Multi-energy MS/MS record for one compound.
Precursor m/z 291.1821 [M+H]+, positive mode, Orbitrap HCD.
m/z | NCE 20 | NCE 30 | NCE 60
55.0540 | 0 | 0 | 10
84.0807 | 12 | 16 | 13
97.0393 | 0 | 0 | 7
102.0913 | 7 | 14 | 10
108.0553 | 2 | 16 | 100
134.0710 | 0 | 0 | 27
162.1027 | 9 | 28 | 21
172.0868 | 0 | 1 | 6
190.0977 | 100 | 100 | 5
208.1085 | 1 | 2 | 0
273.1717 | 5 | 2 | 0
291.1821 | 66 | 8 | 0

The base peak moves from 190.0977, C10H12N3O+, at the lowest energy to 108.0553, C5H6N3+, at the highest.
{"formula": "C15H22N4O2", "smiles": "O=C(C1CCN(c2cnccn2)CC1)N1CCCC1CO"}
